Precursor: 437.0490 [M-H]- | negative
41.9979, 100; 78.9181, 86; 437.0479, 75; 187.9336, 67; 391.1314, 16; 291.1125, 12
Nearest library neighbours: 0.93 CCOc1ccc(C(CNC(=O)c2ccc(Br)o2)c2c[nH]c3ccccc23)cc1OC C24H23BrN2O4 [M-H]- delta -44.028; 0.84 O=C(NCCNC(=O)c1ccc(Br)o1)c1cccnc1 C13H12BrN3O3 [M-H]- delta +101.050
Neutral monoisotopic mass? 438.0579
Proposed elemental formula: C22H19BrN2O3
Functional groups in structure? amide; methoxy; benzene ring; indole; furan; aryl bromide
Identify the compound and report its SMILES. COc1ccc(C(CNC(=O)c2ccc(Br)o2)c2c[nH]c3ccccc23)cc1
Instrument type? Orbitrap ID-X
Which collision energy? NCE 20%
